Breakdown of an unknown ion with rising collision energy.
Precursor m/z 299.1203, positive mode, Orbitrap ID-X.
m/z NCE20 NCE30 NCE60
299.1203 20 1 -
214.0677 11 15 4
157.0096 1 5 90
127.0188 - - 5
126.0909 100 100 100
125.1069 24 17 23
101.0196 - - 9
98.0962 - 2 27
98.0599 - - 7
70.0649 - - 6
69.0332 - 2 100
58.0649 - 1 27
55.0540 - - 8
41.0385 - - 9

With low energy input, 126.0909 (C7H12NO+) is the prominent product ion; with high energy input, 69.0332 (C4H5O+) is.
Question: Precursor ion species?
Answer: [M+H]+
Question: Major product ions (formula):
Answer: 214.0677 C10H10F2NO2+, 157.0096 C7H3F2O2+, 126.0909 C7H12NO+, 125.1069 C7H13N2+, 98.0962 C6H12N+, 69.0332 C4H5O+, 58.0649 C3H8N+
Question: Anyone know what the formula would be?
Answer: C14H16F2N2O3
Question: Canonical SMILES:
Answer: CC(CN1CCCC1=O)NC(=O)c1c(F)ccc(O)c1F
Question: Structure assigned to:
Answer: 2,6-difluoro-3-hydroxy-N-[1-(2-oxopyrrolidin-1-yl)propan-2-yl]benzamide
